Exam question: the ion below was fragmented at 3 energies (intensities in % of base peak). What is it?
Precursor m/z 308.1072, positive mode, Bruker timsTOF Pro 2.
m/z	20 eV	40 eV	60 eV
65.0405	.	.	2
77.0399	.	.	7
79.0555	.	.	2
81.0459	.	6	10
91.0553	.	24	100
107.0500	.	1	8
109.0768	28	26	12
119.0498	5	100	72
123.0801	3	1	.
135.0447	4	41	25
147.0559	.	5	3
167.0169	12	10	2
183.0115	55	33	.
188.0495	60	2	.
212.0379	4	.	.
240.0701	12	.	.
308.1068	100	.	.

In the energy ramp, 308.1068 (C14H18N3O3S+) starts as the base peak and 91.0553 (C7H7+) ends as it.
adduct	[M+H]+
fragments	240.0701 C11H14NO3S+, 183.0115 C8H7O3S+, 167.0169 C8H7O2S+, 119.0498 C8H7O+, 109.0768 C6H9N2+, 91.0553 C7H7+, 81.0459 C4H5N2+
formula	C14H17N3O3S
smiles	O=S(=O)(NCCCn1cccn1)c1ccc2c(c1)CCO2
